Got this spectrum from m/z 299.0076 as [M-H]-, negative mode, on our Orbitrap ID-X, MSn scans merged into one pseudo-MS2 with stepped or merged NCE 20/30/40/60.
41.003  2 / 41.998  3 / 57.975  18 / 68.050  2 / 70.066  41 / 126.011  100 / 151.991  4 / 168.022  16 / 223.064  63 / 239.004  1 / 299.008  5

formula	C12H13ClN2OS2
fragments	168.022 C8H7ClNO-, 151.991 C7H3ClNO-, 126.011 C6H5ClN-, 57.975 CNS-, 41.998 CNO-
diagnostic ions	41.998 = cyanate
groups	amide; thioether; benzene ring; aryl chloride
smiles	O=C(CCSC1=NCCS1)Nc1ccc(Cl)cc1
